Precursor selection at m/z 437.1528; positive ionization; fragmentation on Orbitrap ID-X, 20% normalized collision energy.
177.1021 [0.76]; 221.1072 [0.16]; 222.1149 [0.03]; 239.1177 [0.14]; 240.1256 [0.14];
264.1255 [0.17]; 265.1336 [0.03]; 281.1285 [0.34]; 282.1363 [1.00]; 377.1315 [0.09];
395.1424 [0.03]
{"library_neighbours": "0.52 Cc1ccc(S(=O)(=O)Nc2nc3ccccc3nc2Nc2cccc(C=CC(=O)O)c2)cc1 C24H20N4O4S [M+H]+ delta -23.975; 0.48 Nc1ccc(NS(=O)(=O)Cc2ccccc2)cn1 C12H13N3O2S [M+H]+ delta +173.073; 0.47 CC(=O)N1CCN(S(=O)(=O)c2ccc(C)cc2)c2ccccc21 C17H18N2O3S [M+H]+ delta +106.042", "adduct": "[M+H]+", "neutral_mass": "436.1457", "candidate_formulas": "C16H20N8O7 (+0.1 ppm), C24H24N2O4S (-0.4 ppm), C11H23F3N8O5S (-2.1 ppm); 123 CHNOPSFCl formulas within 5 ppm", "formula": "C24H24N2O4S", "fragments": "282.1363 C17H18N2O2+, 281.1285 C17H17N2O2+, 239.1177 C15H15N2O+, 221.1072 C15H13N2+, 177.1021 C10H13N2O+", "groups": "amide; ketone; aniline nitrogen; sulfonamide; benzene ring", "smiles": "O=C(C)Nc1ccc(C)cc1N(CC(=O)c1ccccc1)S(=O)(=O)c1ccc(C)cc1"}
